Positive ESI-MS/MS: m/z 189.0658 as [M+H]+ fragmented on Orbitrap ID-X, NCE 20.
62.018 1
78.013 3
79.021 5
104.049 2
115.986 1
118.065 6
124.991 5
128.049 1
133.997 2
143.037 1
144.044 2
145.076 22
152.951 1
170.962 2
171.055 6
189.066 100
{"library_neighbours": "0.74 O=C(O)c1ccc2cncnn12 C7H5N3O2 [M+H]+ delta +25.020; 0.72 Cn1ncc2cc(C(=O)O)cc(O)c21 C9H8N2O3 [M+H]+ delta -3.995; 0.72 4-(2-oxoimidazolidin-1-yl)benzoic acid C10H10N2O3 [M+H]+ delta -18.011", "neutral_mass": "188.0586", "candidate_formulas": "C10H8N2O2 (-0.3 ppm), C7H12ClF3 (+3.0 ppm), C5H9ClN6 (+4.3 ppm)", "formula": "C10H8N2O2", "fragments": "171.055 C10H7N2O+; 145.076 C9H9N2+", "neutral_losses": "H2O (water) to 171.055, CO2 (carbon dioxide) to 145.076", "class": "Organoheterocyclic compounds / Azoles", "smiles": "O=C(O)c1cnn(-c2ccccc2)c1", "name": "1-Phenyl-1H-pyrazole-4-carboxylic acid"}
